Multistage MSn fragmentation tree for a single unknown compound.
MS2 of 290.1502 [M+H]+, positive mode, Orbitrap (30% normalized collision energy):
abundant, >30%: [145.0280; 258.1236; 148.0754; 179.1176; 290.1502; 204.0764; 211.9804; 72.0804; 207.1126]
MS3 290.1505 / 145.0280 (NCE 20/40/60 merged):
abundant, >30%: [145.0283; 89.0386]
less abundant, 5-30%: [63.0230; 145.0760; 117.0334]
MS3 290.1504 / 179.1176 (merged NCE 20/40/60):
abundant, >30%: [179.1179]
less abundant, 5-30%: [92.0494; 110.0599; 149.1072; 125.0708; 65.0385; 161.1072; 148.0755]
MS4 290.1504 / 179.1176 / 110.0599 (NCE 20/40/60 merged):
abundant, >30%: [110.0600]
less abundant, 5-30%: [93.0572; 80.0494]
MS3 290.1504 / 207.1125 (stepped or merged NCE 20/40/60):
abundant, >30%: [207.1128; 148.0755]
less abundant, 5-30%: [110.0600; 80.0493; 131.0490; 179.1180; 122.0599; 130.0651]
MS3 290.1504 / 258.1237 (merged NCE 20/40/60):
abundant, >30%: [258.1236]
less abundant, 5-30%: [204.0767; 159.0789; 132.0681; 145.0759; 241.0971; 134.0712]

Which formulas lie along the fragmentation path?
C15H20N3O3+, minus C5H5NO2 gives C10H15N2O+, minus C4H7N gives C6H8NO+
C15H20N3O3+, minus C4H5NO gives C11H15N2O2+
C15H20N3O3+, minus CH4O gives C14H16N3O2+
formula	C15H19N3O3
smiles	CN(C(=O)C1CCC(=O)N1)C1CCOC1c1cccnc1
